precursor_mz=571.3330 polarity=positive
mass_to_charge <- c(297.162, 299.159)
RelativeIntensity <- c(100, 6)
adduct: [2M+Na]+
formula: C13H26N2O2S
instrument: Bruker timsTOF Pro 2
collision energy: 40 eV
ccs: 243.2
